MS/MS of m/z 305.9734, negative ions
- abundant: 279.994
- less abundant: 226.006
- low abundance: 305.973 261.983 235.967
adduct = [M-H]-
formula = C14H7Cl2NO3
smiles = O=C(O)c1ccc(-c2nc3cc(Cl)cc(Cl)c3o2)cc1
name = 4-(5,7-dichloro-1,3-benzoxazol-2-yl)benzoic acid
instrument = Orbitrap ID-X
collision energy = NCE 30%
